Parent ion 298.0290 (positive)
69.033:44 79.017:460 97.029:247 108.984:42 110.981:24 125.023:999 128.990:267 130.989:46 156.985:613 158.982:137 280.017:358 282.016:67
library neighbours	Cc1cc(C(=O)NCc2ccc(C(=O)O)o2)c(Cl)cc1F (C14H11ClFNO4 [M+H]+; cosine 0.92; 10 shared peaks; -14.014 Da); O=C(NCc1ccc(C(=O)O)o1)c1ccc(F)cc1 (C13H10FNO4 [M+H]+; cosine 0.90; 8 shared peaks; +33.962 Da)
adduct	[M+H]+
formula	C13H9ClFNO4
neutral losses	H2O (water) to 280.017
groups	carboxylic acid; amide; benzene ring; furan; aryl fluoride; aryl chloride
smiles	O=C(O)c1ccc(CNC(=O)c2cccc(F)c2Cl)o1
instrument	Bruker timsTOF Pro 2
collision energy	20/40/60 eV combined
ccs	161.0
